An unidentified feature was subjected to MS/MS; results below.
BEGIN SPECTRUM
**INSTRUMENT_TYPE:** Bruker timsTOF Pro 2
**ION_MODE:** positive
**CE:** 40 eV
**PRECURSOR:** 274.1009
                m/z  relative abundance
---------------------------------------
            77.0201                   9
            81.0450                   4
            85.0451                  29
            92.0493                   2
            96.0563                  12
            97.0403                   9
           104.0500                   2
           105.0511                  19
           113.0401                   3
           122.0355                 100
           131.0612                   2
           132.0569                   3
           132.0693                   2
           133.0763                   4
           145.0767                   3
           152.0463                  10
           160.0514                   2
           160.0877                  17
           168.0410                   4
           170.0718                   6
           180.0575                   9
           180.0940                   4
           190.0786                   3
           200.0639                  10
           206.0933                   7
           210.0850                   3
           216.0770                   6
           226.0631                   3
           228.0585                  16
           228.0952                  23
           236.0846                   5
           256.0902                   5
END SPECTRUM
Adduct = [M+H]+
Formula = C11H13F2N3O3
Smiles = FC(F)C1(C(=O)Nc2ccn(CC(=O)O)n2)CCC1
Name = 2-{3-[1-(difluoromethyl)cyclobutaneamido]-1H-pyrazol-1-yl}acetic acid
